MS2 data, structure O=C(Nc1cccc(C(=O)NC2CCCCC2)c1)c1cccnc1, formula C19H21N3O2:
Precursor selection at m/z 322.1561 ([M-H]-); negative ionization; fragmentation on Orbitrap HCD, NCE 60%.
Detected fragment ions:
41.9980:590 92.0500:999 118.0293:262 121.0399:139 243.1131:241
